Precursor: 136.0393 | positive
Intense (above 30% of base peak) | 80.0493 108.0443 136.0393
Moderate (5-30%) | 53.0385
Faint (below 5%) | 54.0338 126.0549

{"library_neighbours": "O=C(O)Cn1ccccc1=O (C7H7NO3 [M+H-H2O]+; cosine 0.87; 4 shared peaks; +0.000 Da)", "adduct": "[M+H-H2O]+", "candidate_formulas": "C7H7NO3 (0.0 ppm), C5H9F2NS (+1.4 ppm)", "formula": "C7H7NO3", "neutral_losses": "CO (carbon monoxide) to 108.0443", "class": "Benzoic acids and derivatives", "np_class": "Amino acids and Peptides; Small peptides", "name": "2-Amino-3-hydroxybenzoic acid", "smiles": "Nc1c(O)cccc1C(=O)O", "instrument": "Orbitrap ID-X", "collision_energy": "30% (normalized)"}
